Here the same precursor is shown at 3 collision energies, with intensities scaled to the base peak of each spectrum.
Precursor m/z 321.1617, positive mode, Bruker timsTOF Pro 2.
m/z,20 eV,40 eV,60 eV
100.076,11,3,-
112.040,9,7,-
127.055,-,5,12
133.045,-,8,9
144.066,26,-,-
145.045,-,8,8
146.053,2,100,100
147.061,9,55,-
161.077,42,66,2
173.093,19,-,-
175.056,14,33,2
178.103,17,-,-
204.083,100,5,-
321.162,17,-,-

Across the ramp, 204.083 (C12H11FNO+) is the base peak at the low end and 146.053 (C10H7F+) at the high end.
{"adduct": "[M+H]+", "fragments": "204.083 C12H11FNO+, 178.103 C11H13FN+, 175.056 C11H8FO+, 173.093 C7H13N2O3+, 161.077 C11H10F+, 147.061 C10H8F+, 146.053 C10H7F+, 144.066 C6H10NO3+", "formula": "C17H21FN2O3", "smiles": "COC(=O)CCCNC(=O)N1CC=C(c2ccc(F)cc2)CC1"}
